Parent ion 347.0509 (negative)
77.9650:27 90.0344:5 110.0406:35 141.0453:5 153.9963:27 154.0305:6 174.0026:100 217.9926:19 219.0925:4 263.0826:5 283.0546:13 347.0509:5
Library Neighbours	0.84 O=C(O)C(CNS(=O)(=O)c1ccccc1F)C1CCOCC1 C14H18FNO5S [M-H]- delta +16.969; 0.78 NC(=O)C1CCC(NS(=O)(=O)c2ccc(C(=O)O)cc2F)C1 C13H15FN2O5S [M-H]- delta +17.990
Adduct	[M-H]-
Neutral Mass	348.0580
Candidate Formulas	C10H21ClN2O5S2 (+0.4 ppm), C16H13FN2O4S (+0.5 ppm), C10H16Cl2F2N4O3 (+4.1 ppm), C10H9N10O3P (-4.3 ppm); 67 CHNOPSFCl formulas within 5 ppm
Formula	C16H13FN2O4S
Fragments	174.0026 C6H5FNO2S-; 153.9963 C6H4NO2S-; 77.9650 NO2S-
Smiles	O=C(O)c1ccc(S(=O)(=O)NCc2cc3ccccc3[nH]2)c(F)c1
Instrument	Orbitrap ID-X
Collision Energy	NCE 20/30/60 merged
